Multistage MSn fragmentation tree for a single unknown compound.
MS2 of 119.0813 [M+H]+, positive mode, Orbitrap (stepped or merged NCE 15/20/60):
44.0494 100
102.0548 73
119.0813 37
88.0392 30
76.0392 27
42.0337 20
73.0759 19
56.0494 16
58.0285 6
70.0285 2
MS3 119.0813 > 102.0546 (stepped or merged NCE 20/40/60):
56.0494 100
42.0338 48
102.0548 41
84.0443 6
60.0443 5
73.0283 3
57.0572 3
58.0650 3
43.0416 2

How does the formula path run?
C4H11N2O2+ -(H3N)-> C4H8NO2+
Question: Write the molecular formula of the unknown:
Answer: C4H10N2O2
Question: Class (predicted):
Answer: Organic acids and derivatives > Carboxylic acids and derivatives
Question: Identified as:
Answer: alpha-Amino-beta-methylaminopropionic acid
Question: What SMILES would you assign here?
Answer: CNCC(N)C(=O)O
